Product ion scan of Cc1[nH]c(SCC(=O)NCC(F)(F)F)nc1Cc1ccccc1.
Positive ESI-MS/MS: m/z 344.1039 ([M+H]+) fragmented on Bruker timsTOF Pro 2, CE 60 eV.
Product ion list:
#m/z  intensità
203.064  100
144.081  85
127.033  47
130.066  46
128.063  42
189.049  40
117.070  34
186.038  33
128.050  27
127.055  26
91.055  26
129.070  23
126.025  21
143.074  20
171.092  19
172.022  19
